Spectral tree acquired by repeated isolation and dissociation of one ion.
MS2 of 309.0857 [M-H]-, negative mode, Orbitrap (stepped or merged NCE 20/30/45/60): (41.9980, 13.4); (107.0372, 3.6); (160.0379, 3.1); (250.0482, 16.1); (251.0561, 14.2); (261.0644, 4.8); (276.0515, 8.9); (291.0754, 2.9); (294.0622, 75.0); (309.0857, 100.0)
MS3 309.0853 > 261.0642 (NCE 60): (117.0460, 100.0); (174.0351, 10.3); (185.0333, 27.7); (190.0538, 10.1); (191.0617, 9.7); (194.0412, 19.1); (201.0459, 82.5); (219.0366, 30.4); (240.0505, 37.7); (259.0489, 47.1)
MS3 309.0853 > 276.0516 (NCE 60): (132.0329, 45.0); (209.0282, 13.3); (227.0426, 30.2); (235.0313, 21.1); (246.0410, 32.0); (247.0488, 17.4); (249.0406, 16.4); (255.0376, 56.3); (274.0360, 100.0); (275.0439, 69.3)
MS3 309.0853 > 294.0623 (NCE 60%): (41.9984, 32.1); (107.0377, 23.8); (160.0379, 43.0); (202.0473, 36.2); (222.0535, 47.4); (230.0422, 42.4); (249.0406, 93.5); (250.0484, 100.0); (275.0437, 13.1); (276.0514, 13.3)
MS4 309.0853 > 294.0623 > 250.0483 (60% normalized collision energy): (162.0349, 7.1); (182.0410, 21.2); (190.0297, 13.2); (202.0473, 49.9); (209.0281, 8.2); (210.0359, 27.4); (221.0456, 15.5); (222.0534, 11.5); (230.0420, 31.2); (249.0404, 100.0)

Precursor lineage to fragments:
C15H12F3N2O2- -(CH4O2)-> C14H8F3N2-
C15H12F3N2O2- -(CH5O)-> C14H7F3N2O-
C15H12F3N2O2- -(CH3)-> C14H9F3N2O2- -(CH2NO)-> C13H7F3NO-
{"formula": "C15H13F3N2O2", "smiles": "COc1ccc(Nc2cccc(C(F)(F)F)c2)c(C(N)=O)c1"}
